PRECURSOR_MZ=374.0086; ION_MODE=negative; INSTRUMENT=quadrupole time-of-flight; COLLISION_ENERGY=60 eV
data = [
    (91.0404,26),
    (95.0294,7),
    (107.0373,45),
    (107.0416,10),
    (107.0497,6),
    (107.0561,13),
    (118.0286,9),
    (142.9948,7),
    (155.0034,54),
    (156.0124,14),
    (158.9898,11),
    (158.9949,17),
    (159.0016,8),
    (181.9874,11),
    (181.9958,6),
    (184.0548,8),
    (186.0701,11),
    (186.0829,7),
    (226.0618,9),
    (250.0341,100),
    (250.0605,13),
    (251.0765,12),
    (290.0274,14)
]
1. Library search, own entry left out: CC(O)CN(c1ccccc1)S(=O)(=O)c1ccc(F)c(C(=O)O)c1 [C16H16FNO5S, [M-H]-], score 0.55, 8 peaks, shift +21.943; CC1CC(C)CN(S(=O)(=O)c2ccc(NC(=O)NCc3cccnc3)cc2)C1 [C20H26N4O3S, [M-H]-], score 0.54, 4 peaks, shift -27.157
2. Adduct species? [M+Cl]-
3. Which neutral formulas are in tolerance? C9H17Cl2F2N3O2S (+1.6 ppm), C15H14FNO3S2 (-2.1 ppm), C13H5F4N5O2 (+3.7 ppm); 101 CHNOPSFCl formulas within 10 ppm
4. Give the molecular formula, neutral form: C15H14FNO3S2
5. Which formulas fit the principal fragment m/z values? 290.0274 C14H9FNO3S-; 250.0341 C12H9FNO2S-; 156.0124 C6H6NO2S-
6. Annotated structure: CSCC(=O)Nc1ccc(S(=O)(=O)c2ccc(F)cc2)cc1
